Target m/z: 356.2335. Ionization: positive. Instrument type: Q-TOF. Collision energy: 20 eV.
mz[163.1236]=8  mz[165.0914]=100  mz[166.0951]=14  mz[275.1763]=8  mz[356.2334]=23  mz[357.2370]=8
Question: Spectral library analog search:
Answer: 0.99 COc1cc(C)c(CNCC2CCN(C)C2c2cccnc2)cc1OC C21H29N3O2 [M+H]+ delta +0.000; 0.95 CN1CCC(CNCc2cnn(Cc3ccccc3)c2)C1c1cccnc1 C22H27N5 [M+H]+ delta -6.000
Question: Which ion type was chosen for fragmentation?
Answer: [M+H]+
Question: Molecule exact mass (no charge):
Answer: 355.2260
Question: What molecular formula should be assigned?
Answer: C21H29N3O2
Question: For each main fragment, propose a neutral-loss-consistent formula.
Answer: 275.1763 C16H23N2O2+; 165.0914 C10H13O2+; 163.1236 C10H15N2+
Question: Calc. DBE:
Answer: 9
Question: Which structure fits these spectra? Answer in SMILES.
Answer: CCOc1cc(CNCC2CCN(C)C2c2cccnc2)ccc1OC
